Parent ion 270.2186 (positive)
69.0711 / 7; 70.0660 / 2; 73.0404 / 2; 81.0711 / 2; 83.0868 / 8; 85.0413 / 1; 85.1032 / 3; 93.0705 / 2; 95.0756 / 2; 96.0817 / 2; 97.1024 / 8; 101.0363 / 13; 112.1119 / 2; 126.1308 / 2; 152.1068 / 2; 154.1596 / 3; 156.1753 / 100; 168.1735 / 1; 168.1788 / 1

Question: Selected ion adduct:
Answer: [M+H]+
Question: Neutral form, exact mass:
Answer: 269.2103
Question: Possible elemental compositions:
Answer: C14H27N3O2 (+3.7 ppm), C7H24FN9O (+9.4 ppm), C9H25F2N7 (-9.8 ppm)
Question: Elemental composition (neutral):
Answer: C14H27N3O2
Question: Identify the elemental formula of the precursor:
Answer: C14H28N3O2+
Question: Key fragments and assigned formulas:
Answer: 156.1753 C10H22N+, 101.0363 C3H5N2O2+, 97.1024 C7H13+
Question: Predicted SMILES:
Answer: C1(CC)(CC)CCCN(C(=O)CNC(=O)NC)CC1
Question: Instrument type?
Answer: Bruker timsTOF Pro 2
Question: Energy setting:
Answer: 60 eV
